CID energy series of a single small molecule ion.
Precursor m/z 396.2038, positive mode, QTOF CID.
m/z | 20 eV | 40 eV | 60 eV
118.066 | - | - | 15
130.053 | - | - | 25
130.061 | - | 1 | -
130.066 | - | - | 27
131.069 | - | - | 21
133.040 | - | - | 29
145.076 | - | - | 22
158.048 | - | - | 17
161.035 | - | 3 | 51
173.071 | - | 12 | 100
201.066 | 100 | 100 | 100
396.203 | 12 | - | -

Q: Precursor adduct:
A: [M+H]+
Q: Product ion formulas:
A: 201.066 C11H9N2O2+; 173.071 C10H9N2O+; 161.035 C8H5N2O2+; 145.076 C9H9N2+; 133.040 C7H5N2O+; 130.053 C8H6N2+
Q: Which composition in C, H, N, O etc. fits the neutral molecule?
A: C21H25N5O3
Q: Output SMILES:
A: CC(C)c1nc(C2CCN(C(=O)c3ccc4c(c3)[nH]c(=O)n4C3CC3)CC2)no1
